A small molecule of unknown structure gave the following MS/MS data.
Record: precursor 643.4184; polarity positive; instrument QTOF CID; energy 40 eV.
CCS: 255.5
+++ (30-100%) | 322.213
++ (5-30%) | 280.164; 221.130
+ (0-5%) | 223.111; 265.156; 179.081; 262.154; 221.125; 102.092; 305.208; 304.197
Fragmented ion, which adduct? [2M+H]+. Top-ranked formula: C17H27N3O3. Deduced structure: CC1CN(C(=O)c2ncccc2OC(C)C)CC(C)N1CCO. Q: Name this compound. 2-[(2R,6S)-2,6-dimethyl-4-[3-(propan-2-yloxy)pyridine-2-carbonyl]piperazin-1-yl]ethan-1-ol.
